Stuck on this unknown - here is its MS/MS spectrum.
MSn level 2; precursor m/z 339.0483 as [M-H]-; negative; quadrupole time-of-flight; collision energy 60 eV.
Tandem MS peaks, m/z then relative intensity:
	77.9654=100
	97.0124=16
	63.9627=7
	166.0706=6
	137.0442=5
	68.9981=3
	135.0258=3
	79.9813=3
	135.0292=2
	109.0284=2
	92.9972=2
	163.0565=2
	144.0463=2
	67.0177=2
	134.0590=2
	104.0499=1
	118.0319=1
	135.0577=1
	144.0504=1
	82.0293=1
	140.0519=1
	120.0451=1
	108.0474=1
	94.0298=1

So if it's [M-H]-, the molecule itself is 339.0483 + 1.0073 = 340.0556 Da.
Got 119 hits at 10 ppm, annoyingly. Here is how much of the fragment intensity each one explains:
C13H14FN4O2PS -1.0 ppm, 100%
C14H16N2O4S2 +1.3 ppm, 100%
C11H17FN2O5S2 -2.1 ppm, 100%
C9H11F3N6O3S -2.8 ppm, 100%
Fragment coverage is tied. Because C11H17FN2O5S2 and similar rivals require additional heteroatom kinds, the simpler C14H16N2O4S2 is chosen (+1.3 ppm; RDBE 8).
Explaining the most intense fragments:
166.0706 C9H12NS-, loss of C5H3NO4S
137.0442 C8H9S-, loss of C6H6N2O4S
97.0124 C5H5S-, loss of C9H10N2O4S
77.9654 NO2S-, loss of C14H15NO2S
63.9627 O2S-, loss of C14H15N2O2S
Top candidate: 4-[2-(5-methylthiophen-2-yl)pyrrolidine-1-carbonyl]furan-2-sulfonamide, C14H16N2O4S2, SMILES N1(C(=O)c2coc(S(N)(=O)=O)c2)CCCC1c1ccc(C)s1
